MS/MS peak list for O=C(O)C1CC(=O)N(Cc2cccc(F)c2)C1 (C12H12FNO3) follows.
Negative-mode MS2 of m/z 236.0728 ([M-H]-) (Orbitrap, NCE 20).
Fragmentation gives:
120.0249 8 C7H3FN-
122.0406 8 C7H5FN-
150.0353 14
192.0823 31 C11H11FNO-
206.0615 5 C11H9FNO2-
236.0719 100 C12H11FNO3-
